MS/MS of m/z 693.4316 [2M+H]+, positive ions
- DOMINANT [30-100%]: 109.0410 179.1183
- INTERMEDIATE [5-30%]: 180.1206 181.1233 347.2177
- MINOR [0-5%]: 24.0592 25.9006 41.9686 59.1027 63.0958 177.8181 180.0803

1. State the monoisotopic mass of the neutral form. 346.2117
2. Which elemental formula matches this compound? C17H26N6O2
3. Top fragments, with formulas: 347.2177 C17H27N6O2+; 179.1183 C10H15N2O+; 109.0410 C5H5N2O+
4. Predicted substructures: amide; piperidine; pyrazole
5. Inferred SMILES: CCC(CC)n1ncc(C(=O)N2CCC(c3nc(=O)[nH][nH]3)CC2)c1C
6. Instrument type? Bruker timsTOF Pro 2
7. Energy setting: 60 eV
8. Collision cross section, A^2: 230.0
